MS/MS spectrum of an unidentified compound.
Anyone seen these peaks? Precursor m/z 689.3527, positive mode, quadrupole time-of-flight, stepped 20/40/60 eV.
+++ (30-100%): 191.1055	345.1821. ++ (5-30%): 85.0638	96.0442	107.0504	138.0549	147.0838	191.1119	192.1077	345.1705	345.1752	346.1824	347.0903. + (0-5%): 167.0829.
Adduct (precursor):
[2M+H]+
What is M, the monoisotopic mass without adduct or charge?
344.1736
What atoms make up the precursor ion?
C38H49N4O8+
Annotate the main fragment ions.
345.1821 C19H25N2O4+; 191.1055 C12H15O2+; 167.0829 C8H11N2O2+; 138.0549 C7H8NO2+; 107.0504 C7H7O+; 96.0442 C5H6NO+; 85.0638 C5H9O+
Assign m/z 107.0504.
C7H7O+
Identify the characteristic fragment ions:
107.0504 = hydroxybenzyl
State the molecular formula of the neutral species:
C19H24N2O4
Groups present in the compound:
amide, benzene ring
Proposed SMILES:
c1cc(OCC2CCCO2)ccc1CNC(=O)c1c(CC)noc1C
